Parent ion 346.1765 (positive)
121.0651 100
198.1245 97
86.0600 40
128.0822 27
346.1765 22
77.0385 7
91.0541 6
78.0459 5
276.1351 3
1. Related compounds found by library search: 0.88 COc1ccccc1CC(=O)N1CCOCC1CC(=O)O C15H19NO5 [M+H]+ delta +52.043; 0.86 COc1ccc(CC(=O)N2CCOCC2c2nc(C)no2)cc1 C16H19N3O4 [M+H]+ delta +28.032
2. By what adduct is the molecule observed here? [M+H]+
3. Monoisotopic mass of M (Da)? 345.1689
4. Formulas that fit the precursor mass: C18H23N3O4 (+1.1 ppm), C15H27ClF3NO2 (+2.8 ppm), C15H30ClF2NOS (-3.6 ppm), C18H26ClF2NO (+6.2 ppm), C12H28ClN3O6 (+7.4 ppm); 47 CHNOPSFCl formulas within 10 ppm
5. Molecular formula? C18H23N3O4
6. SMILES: COc1ccc(CC(=O)N2CCOC(c3noc(C(C)C)n3)C2)cc1
7. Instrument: Bruker timsTOF Pro 2
8. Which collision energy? stepped 20/40/60 eV
9. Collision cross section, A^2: 183.9
